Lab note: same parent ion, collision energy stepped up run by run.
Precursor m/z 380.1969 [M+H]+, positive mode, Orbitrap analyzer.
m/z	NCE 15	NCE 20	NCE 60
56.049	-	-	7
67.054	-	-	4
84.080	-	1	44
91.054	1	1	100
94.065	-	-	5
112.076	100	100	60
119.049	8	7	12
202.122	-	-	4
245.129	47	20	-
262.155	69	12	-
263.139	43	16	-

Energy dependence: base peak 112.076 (C6H10NO+) at low CE -> 91.054 (C7H7+) at high CE.
1. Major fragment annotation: 262.155 C14H20N3O2+, 245.129 C14H17N2O2+, 119.049 C8H7O+, 112.076 C6H10NO+, 91.054 C7H7+, 84.080 C5H10N+
2. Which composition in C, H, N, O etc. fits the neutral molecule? C22H25N3O3
3. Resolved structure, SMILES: O=C(NCc1ccccc1)C1CCN(C(=O)NC2COc3ccccc32)CC1
